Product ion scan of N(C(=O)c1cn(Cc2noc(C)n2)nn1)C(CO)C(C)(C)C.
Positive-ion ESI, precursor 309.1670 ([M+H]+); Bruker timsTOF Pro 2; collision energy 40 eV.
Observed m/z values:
83.0860=147 "C6H11+"
84.0562=81 "C3H6N3+"
94.0406=89 "C4H4N3+"
95.0484=152 "C6H7O+"
96.0558=144
97.0401=999 "C4H5N2O+"
100.1125=133 "C6H14N+"
109.0404=89
111.0668=187 "C4H7N4+"
122.0360=165
124.0511=99
139.0625=204 "C5H7N4O+"
156.1263=166
164.0463=239
168.1026=135
197.1293=145
